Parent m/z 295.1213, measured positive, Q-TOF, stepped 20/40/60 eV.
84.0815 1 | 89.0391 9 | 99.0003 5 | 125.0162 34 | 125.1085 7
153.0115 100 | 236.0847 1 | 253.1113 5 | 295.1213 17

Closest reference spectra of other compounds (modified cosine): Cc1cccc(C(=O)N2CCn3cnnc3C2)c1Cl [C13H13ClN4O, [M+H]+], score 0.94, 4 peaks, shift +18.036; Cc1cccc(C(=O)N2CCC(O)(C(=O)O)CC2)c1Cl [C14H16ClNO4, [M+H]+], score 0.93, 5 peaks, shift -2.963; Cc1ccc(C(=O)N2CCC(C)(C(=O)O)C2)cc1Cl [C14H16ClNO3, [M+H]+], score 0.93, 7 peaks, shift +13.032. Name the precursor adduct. [M+H]+. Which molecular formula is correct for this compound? C15H19ClN2O2. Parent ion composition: C15H20ClN2O2+. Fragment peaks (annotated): 253.1113 C13H18ClN2O+; 153.0115 C8H6ClO+; 125.1085 C7H13N2+; 125.0162 C7H6Cl+; 89.0391 C7H5+. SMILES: CC(=O)NCC1CCN(C(=O)c2ccc(C)cc2Cl)C1. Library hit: N-{[1-(2-chloro-4-methylbenzoyl)pyrrolidin-3-yl]methyl}acetamide.
